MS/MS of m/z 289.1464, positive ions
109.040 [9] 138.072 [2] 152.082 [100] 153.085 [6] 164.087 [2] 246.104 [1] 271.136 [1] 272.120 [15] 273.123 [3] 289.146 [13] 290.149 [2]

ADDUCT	[M+H]+
NEUTRAL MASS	288.1386
CANDIDATE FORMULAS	C15H17FN4O (+1.7 ppm), C7H21FN6O3S (+3.9 ppm), C14H21FO5 (+6.3 ppm); 23 CHNOPSFCl formulas within 10 ppm
FORMULA	C15H17FN4O
SMILES	O=C(c1ccnn1C)N1CCNCC1c1cccc(F)c1
INSTRUMENT	Bruker timsTOF Pro 2
COLLISION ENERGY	20 eV
CCS	173.1
